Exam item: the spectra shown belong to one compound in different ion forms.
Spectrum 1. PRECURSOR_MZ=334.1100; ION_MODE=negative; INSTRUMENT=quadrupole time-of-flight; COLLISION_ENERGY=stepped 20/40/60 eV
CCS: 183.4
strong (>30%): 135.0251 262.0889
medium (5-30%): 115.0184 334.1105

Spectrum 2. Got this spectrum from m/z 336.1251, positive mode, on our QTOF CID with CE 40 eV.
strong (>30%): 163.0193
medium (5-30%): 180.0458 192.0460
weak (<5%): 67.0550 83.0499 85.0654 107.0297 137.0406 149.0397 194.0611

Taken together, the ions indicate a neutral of 335.1173 from 334.1100 as [M-H]-, 335.1178 from 336.1251 as [M+H]+.
FORMULA: C17H18FNO5
FRAGMENTS: from the [M-H]- precursor, 262.0889 C14H13FNO3-; 135.0251 C8H4FO-; 115.0184 C8H3O-
SMILES: O=C(O)CCN(C(=O)c1cc2cc(F)ccc2o1)C1CCOCC1
